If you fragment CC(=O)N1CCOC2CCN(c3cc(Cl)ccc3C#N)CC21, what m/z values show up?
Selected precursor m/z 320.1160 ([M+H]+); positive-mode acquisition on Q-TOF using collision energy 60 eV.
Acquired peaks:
<peaks>
m/z 82.0657, intensità 11 C5H8N+
m/z 100.0761, intensità 20 C5H10NO+
m/z 111.0000, intensità 17 C6H4Cl+
m/z 114.0919, intensità 18 C6H12NO+
m/z 135.9954, intensità 22 C7H3ClN+
m/z 138.0108, intensità 55 C7H5ClN+
m/z 154.0655, intensità 21 C11H8N+
m/z 155.0686, intensità 26
m/z 163.0063, intensità 100 C8H4ClN2+
m/z 165.0220, intensità 86 C8H6ClN2+
m/z 169.0796, intensità 12
m/z 181.0765, intensità 27 C12H9N2+
m/z 182.0840, intensità 26 C12H10N2+
m/z 188.0270, intensità 33 C11H7ClN+
m/z 190.0422, intensità 14 C11H9ClN+
m/z 201.0343, intensità 42
m/z 202.0327, intensità 17
m/z 205.0514, intensità 15
m/z 215.0373, intensità 13 C12H8ClN2+
m/z 216.0450, intensità 18
</peaks>
CCS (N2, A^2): 169.2
